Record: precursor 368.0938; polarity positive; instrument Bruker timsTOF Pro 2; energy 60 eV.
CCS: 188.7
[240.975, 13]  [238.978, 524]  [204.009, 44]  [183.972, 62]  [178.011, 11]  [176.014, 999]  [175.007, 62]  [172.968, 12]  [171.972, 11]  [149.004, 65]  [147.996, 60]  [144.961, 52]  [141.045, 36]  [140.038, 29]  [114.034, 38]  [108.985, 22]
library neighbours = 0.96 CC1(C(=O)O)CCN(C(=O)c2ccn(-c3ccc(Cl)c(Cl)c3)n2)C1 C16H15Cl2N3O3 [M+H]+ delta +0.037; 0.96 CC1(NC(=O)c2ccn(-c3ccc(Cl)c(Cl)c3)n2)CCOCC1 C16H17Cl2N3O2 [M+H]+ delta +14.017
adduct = [M+H]+
formula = C17H19Cl2N3O2
smiles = CCOCC1CCN(C(=O)c2ccn(-c3ccc(Cl)c(Cl)c3)n2)C1
name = 1-(3,4-dichlorophenyl)-3-[3-(ethoxymethyl)pyrrolidine-1-carbonyl]-1H-pyrazole
